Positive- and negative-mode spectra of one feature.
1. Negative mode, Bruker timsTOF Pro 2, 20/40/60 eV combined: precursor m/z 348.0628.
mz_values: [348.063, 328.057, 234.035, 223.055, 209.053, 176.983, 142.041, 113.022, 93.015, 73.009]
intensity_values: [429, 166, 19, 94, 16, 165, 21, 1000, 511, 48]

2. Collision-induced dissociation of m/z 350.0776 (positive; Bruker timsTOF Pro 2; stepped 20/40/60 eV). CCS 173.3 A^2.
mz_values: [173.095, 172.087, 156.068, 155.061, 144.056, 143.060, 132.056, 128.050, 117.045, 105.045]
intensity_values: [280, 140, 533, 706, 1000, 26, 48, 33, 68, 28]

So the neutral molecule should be 349.0701 from 348.0628 as [M-H]-, 349.0703 from 350.0776 as [M+H]+.
Formula: C16H13F2N3O2S
Fragments: from the [M-H]- precursor, 328.057 C16H11FN3O2S-; 176.983 C6H3F2O2S-; 113.022 C6H3F2-
Smiles: N#Cc1ccc(NC2CC2)c(NS(=O)(=O)c2c(F)cccc2F)c1
